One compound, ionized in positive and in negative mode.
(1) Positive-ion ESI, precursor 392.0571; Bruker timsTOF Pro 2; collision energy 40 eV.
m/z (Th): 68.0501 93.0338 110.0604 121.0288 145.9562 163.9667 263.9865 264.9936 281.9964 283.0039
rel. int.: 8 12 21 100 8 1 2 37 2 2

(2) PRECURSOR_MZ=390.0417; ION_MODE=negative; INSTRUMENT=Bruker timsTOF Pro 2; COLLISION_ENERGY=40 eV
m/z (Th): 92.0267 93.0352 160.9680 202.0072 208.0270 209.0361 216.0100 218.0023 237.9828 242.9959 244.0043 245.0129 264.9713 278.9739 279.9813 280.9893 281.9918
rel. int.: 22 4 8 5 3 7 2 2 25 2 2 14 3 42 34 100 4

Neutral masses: 391.0498 from 392.0571 as [M+H]+; 391.0490 from 390.0417 as [M-H]-.
FORMULA: C18H15Cl2N3O3
FRAGMENTS: from the [M-H]- precursor, 280.9893 C12H7Cl2N2O2-; 278.9739 C12H5Cl2N2O2-; 245.0129 C12H6ClN2O2-; 209.0361 C12H5N2O2-; 160.9680 C5H3Cl2N2-
SMILES: Cc1noc(C)c1COc1cccc(C(=O)Nc2cc(Cl)c(Cl)cn2)c1
